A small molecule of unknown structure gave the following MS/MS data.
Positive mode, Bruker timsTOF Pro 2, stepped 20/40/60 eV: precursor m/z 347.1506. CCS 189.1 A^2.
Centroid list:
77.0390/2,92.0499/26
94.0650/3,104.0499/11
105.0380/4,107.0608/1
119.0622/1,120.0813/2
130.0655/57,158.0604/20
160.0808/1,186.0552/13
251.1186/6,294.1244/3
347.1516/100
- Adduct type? [M+H]+
- Suggest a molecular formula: C20H18N4O2
- Candidate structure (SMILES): Cc1nc(-c2ccccc2)oc1C(=O)N(CCC#N)Cc1cccnc1
